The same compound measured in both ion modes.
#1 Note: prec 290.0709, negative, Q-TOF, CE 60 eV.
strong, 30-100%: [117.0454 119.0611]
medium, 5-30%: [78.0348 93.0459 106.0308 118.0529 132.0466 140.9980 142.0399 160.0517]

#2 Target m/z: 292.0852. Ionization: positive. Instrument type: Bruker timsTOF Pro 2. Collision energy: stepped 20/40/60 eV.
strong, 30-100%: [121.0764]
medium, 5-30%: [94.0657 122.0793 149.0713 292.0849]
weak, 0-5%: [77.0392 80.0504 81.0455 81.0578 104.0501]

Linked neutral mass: 291.0782 from 290.0709 as [M-H]-, 291.0779 from 292.0852 as [M+H]+
Question: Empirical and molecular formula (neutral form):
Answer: C14H14ClN3O2
Question: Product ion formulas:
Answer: from the [M+H]+ precursor, 149.0713 C8H9N2O+, 121.0764 C7H9N2+, 94.0657 C6H8N+, 81.0455 C4H5N2+, 77.0392 C6H5+
Question: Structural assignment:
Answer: O=C(Nc1ccc(O)c(Cl)c1)C1CCc2cn[nH]c2C1
